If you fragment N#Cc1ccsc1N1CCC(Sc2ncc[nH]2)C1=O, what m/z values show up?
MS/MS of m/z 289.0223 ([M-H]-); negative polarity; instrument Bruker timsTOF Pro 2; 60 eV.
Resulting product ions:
70.9825 12% | 71.9905 10% | 81.9753 5% | 89.0133 18% | 90.0329 2% | 95.9915 3% | 97.9938 74% | 99.0013 100% | 100.0005 3% | 121.9940 6% | 156.0344 4%
